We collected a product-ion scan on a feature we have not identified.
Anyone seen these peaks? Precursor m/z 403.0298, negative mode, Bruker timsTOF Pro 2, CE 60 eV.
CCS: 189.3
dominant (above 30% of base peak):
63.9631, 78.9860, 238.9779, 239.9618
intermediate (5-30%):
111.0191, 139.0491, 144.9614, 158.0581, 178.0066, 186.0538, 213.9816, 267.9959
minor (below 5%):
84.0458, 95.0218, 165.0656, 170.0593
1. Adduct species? [M-H]-
2. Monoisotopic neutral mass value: 404.0364
3. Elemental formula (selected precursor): C16H17Cl2N2O4S-
4. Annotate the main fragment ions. 239.9618 C10H4Cl2NO2-, 238.9779 C10H5Cl2N2O-, 213.9816 C9H6Cl2NO-, 178.0066 C9H5ClNO-, 165.0656 C8H9N2O2-, 144.9614 C6H3Cl2-, 78.9860 CH3O2S-, 63.9631 O2S-
5. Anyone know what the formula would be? C16H18Cl2N2O4S
6. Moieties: amide, benzene ring, pyrrolidine, aryl chloride
7. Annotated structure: O=C(NC1CCS(=O)(=O)C1)C1CCCN1C(=O)c1ccc(Cl)c(Cl)c1
